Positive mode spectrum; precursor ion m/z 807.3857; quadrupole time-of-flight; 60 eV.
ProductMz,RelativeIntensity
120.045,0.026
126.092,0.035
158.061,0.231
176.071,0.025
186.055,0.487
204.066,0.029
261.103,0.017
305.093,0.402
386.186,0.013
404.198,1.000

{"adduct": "[2M+H]+", "neutral_mass": "403.1896", "formula": "C24H25N3O3", "smiles": "c1ccc2cc(C(=O)Nc3ccc(C(=O)N4CCCCCC4)cc3)nc(OC)c2c1", "name": "N-[4-(azepane-1-carbonyl)phenyl]-1-methoxyisoquinoline-3-carboxamide"}
